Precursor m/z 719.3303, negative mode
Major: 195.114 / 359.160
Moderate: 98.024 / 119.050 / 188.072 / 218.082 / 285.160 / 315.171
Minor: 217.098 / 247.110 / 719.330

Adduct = [2M-H]-
Formula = C19H24N2O5
Smiles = COc1ccc(CNC(=O)C2CC(=O)N(C3CCCC3)C2)cc1C(=O)O
Instrument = Bruker timsTOF Pro 2
Collision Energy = stepped 20/40/60 eV
Ccs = 262.4
